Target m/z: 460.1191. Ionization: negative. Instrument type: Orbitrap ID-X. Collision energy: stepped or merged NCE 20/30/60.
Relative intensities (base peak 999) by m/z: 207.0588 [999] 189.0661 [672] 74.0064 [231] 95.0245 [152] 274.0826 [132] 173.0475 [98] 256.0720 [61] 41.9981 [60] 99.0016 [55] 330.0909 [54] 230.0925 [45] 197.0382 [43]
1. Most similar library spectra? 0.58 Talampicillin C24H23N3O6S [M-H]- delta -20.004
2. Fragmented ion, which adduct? [M-H]-
3. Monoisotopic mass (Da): 461.1257
4. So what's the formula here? C21H23N3O7S
5. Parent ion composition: C21H22N3O7S-
6. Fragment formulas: 274.0826 C13H12N3O4-; 256.0720 C13H10N3O3-; 207.0588 C10H11N2OS-; 189.0661 C10H9N2O2-; 99.0016 C3H3N2S-; 95.0245 C4H3N2O-; 74.0064 C2H4NS-; 41.9981 CNO-
7. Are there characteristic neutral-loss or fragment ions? 41.9981 = cyanate
8. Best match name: Lenampicillin
9. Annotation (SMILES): c1(C)oc(=O)oc1COC(=O)C1N2C(=O)C(NC(=O)C(N)c3ccccc3)C2SC1(C)C
